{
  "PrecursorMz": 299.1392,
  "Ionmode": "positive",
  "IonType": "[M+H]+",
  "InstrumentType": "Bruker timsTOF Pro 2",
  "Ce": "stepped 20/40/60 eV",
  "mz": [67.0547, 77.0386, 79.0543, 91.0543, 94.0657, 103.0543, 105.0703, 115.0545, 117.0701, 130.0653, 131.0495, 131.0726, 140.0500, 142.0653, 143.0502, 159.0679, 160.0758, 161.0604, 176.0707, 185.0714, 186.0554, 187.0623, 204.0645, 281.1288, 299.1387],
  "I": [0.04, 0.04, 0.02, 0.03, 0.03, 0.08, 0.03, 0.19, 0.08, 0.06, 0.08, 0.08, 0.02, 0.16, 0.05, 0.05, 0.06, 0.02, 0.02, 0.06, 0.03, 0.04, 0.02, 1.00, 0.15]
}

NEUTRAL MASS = 298.1317
PRECURSOR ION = C17H19N2O3+
FRAGMENTS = 281.1288 C17H17N2O2+; 142.0653 C10H8N+; 115.0545 C9H7+
NEUTRAL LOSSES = H2O (water) to 281.1288
FORMULA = C17H18N2O3
RDBE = 10
GROUPS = carboxylic acid; amide; nitrile; benzene ring
SMILES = N#CC1(C(=O)N2CCc3ccc(C(=O)O)cc3C2)CCCC1
